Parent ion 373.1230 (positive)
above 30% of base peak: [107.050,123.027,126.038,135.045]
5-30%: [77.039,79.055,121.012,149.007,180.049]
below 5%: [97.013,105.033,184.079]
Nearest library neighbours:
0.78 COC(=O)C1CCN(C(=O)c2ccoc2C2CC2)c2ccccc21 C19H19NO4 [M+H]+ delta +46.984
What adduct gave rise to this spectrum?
[M+H]+
MolecularFormula:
C19H20N2O4S
Any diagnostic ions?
105.033 = benzoyl; 77.039 = phenyl
Functional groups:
carboxylic acid, amide, lactam, benzene ring, thiophene
Translate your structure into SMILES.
CN(Cc1ccc(C(=O)O)cc1)C(=O)C1CC(=O)N(C)C1c1cccs1
MS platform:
Bruker timsTOF Pro 2
CE:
60 eV
Collision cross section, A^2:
206.8
